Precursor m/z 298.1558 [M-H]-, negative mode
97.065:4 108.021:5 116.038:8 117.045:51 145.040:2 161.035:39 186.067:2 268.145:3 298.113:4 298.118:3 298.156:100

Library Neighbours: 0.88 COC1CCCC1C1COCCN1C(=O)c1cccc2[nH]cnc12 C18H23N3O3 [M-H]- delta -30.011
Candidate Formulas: C17H21N3O2 (-1.0 ppm), C9H25N5O4S (+1.2 ppm), C8H23FN7O2P (-1.4 ppm), C14H22FN3O3 (-4.8 ppm); 12 CHNOPSFCl formulas within 5 ppm
Formula: C17H21N3O2
Fragments: 268.145 C16H18N3O-, 117.045 C7H5N2-, 116.038 C7H4N2-, 97.065 C6H9O-
Neutral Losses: CH2O (formaldehyde) to 268.145
Groups: amide, benzene ring, imidazole
Smiles: [nH]1cnc2c(C(=O)N3CCOCC4(CCCC4)C3)cccc12
Instrument: Orbitrap ID-X
Collision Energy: NCE 20/45/60 merged
